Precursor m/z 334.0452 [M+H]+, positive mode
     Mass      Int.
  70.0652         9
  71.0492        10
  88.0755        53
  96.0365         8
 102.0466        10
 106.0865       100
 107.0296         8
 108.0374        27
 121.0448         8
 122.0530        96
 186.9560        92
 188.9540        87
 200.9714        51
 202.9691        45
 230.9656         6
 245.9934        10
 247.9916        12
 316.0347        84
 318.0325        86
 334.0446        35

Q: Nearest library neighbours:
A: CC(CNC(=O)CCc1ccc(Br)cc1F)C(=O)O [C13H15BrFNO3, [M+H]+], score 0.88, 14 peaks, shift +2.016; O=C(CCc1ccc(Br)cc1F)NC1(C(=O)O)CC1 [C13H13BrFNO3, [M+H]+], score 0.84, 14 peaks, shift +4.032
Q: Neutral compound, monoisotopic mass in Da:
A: 333.0376
Q: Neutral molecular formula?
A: C13H17BrFNO3
Q: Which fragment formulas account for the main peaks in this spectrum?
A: 316.0347 C13H16BrFNO2+, 186.9560 C7H5BrF+, 122.0530 C8H7F+, 106.0865 C4H12NO2+, 88.0755 C4H10NO+
Q: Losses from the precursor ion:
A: H2O (water) to 316.0347
Q: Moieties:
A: amide, alcohol, benzene ring, aryl fluoride, aryl bromide
Q: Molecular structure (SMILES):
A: CC(CO)(CO)NC(=O)CCc1ccc(Br)cc1F
Q: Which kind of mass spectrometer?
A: Bruker timsTOF Pro 2
Q: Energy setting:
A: 20/40/60 eV combined
Q: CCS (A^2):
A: 162.9
